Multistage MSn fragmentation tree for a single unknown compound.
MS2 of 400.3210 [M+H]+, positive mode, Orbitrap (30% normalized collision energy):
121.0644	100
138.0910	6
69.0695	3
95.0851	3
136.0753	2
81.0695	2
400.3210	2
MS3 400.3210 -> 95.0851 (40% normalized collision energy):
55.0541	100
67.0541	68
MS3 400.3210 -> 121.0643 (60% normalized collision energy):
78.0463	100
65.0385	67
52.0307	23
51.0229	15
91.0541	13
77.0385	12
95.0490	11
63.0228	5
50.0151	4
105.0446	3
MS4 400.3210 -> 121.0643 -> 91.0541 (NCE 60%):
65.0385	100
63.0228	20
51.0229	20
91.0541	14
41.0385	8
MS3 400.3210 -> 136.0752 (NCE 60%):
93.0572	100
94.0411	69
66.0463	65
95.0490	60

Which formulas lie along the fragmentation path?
C26H42NO2+ -(C19H31NO2)-> C7H11+
C26H42NO2+ -(C18H33NO)-> C8H9O+ -(CH2O)-> C7H7+
C26H42NO2+ -(C18H32O)-> C8H10NO+
{"formula": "C26H41NO2", "class": "Phenol ethers", "np_class": "Fatty acids; Fatty amides", "name": "(9Z,12Z)-N-(3-Methoxybenzyl)Octadeca-9,12-Dienamide", "smiles": "CCCCCC=CCC=CCCCCCCCC(=O)NCc1cccc(OC)c1", "reported_from": "Lepidium meyenii"}
